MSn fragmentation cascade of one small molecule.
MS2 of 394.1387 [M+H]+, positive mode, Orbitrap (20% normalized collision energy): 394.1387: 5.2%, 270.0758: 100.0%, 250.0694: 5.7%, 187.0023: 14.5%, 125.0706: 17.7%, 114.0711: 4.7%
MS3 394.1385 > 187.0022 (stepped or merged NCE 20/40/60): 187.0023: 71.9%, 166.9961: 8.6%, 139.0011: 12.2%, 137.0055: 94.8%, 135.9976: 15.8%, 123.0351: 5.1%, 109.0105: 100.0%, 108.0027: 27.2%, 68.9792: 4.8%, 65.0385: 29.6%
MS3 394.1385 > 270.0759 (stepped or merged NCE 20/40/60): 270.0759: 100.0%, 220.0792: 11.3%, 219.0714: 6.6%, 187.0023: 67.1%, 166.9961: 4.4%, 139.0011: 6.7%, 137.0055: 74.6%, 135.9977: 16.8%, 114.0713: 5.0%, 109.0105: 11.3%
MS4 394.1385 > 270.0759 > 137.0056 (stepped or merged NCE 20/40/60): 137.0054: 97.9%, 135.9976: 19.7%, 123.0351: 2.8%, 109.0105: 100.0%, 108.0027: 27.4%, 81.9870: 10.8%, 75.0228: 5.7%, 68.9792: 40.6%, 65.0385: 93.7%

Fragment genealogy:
C19H22F2N3O2S+ -(C11H17N3O)-> C8H5F2OS+
C19H22F2N3O2S+ -(C6H8N2O)-> C13H14F2NOS+ -(C6H9F2N)-> C7H5OS+
FORMULA: C19H21F2N3O2S
SMILES: C(=O)(c1ccccc1SC(F)F)N1CCCC(Oc2cc(C)nc(C)n2)C1
